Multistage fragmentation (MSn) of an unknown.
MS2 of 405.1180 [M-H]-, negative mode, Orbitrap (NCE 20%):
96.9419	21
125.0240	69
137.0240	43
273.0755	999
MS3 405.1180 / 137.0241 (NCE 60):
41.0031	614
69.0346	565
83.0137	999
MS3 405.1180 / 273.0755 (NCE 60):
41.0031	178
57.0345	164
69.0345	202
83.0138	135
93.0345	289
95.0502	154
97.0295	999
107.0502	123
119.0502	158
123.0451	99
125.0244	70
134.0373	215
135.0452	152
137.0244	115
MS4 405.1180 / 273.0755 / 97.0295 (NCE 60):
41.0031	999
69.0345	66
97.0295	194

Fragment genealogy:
C20H21O9-, minus C13H16O6 gives C7H5O3-
C20H21O9-, minus C5H8O4 gives C15H13O5-, minus C10H8O3 gives C5H5O2-
{"formula": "C20H22O9", "name": "3,5-Dihydroxy-2-(4-hydroxyphenyl)-3,4-dihydro-2H-chromen-7-yl pentofuranoside", "smiles": "OCC1OC(Oc2cc(O)c3c(c2)OC(c2ccc(O)cc2)C(O)C3)C(O)C1O"}
